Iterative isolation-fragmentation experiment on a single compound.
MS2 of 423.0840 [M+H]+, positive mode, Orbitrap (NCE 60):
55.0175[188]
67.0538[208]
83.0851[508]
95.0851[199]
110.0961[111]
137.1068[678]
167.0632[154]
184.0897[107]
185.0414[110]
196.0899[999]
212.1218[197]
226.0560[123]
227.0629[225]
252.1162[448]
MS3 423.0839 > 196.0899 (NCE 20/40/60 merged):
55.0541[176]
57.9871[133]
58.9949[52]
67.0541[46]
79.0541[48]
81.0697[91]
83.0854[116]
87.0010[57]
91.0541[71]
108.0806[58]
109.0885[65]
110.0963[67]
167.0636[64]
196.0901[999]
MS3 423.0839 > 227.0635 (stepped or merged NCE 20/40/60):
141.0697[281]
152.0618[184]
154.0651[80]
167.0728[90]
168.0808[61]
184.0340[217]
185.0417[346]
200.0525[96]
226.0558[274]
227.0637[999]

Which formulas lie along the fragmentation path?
C18H24BrN4OS+ -(C9H10BrNO)-> C9H14N3S+
1. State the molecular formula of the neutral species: C18H23BrN4OS
2. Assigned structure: CCn1c(SCC(=O)Nc2ccc(Br)cc2)nnc1C1CCCCC1
